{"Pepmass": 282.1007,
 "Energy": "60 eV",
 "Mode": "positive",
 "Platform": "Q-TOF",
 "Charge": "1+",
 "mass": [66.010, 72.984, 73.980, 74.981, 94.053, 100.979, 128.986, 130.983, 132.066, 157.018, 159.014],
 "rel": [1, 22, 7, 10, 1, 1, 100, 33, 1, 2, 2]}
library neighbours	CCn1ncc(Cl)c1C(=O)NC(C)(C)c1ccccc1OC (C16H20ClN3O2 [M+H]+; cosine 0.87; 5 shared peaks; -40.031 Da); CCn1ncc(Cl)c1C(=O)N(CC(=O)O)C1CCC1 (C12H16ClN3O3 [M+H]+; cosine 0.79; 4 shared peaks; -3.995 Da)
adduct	[M+H-H2O]+
candidate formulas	C13H18ClN3O3 (+1.1 ppm), C14H13F4N3 (-1.9 ppm), C9H11F2N9O (-4.9 ppm); 32 CHNOPSFCl formulas within 10 ppm
formula	C13H18ClN3O3
precursor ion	C13H17ClN3O2+
fragments	128.986 C4H2ClN2O+
smiles	CCn1ncc(Cl)c1C(=O)N(CC(C)C(=O)O)C1CC1
